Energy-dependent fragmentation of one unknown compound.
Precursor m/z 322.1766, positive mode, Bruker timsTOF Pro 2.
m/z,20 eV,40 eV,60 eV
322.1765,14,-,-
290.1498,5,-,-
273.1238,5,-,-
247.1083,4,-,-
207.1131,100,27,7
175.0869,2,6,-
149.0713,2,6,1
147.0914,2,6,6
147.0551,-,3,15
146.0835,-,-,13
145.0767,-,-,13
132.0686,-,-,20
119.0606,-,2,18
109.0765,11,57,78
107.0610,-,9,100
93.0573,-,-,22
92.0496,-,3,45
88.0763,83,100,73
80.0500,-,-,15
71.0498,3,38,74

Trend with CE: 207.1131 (C11H15N2O2+) dominant early, 107.0610 (C6H7N2+) dominant late.
What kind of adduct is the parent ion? [M+H]+
Which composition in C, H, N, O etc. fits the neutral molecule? C16H23N3O4
SMILES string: COC(C)C(N)C(=O)Nc1ccc(NC(=O)C2CCCO2)cc1
